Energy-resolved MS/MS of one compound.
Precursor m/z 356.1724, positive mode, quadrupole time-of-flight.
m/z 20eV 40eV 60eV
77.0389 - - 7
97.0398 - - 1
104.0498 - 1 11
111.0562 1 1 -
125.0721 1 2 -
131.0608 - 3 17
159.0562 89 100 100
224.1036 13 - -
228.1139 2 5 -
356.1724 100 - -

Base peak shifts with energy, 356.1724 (C18H22N5O3+) first, then 159.0562 (C9H7N2O+) at the top of the ramp.
ADDUCT: [M+H]+
FRAGMENTS: 224.1036 C10H14N3O3+, 159.0562 C9H7N2O+, 131.0608 C8H7N2+
FORMULA: C18H21N5O3
SMILES: CCn1cc(OC2CN(C(=O)c3cnn4ccc(C)cc34)CC2O)cn1
